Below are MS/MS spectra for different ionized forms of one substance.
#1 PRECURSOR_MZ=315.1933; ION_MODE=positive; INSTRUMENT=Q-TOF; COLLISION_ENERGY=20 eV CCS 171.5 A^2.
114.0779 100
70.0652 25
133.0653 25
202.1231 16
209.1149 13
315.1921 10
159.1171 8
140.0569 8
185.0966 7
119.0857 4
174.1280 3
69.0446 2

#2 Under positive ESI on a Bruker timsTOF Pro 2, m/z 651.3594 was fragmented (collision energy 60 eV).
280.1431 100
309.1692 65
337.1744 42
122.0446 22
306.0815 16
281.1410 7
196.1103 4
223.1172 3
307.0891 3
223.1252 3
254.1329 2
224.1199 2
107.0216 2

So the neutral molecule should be 314.1860 from 315.1933 as [M+H]+, 314.1851 from 651.3594 as [2M+Na]+.
1. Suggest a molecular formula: C16H22N6O
2. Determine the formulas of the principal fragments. from the [M+H]+ precursor, 209.1149 C8H13N6O+; 202.1231 C13H16NO+; 159.1171 C12H15+; 114.0779 C3H8N5+; 70.0652 C4H8N+
3. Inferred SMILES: Cn1nnc(CNC(=O)N2CCCC2c2c(C)cccc2C)n1
4. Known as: 2-(2,6-dimethylphenyl)-N-[(2-methyl-2H-1,2,3,4-tetrazol-5-yl)methyl]pyrrolidine-1-carboxamide
